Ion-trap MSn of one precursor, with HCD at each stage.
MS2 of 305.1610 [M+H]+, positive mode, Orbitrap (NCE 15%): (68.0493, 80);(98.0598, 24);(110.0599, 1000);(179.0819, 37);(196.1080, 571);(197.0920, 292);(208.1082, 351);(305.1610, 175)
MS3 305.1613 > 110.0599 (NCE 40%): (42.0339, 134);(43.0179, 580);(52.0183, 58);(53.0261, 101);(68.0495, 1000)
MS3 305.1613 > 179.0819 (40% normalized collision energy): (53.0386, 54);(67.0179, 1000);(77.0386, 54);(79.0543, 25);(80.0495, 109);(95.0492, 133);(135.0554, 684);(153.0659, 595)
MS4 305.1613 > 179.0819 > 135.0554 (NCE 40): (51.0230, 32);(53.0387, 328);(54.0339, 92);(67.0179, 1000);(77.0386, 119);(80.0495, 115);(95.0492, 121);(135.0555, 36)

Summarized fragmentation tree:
C15H21N4O3+ -(C9H13N3O2)-> C6H8NO+
C15H21N4O3+ -(C6H10N2O)-> C9H11N2O2+ -(C2H4O)-> C7H7N2O+
Question: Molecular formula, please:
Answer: C15H20N4O3
Question: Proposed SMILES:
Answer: Cc1noc(C)c1CNC(=O)c1n[nH]c2c1CC(C)OC2C
